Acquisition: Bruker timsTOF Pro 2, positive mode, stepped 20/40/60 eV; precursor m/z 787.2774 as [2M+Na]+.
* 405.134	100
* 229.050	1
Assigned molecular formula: C20H19FN4O3. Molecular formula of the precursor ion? C40H38F2N8NaO6+. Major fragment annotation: 405.134 C20H19FN4NaO3+. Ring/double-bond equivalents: 13.
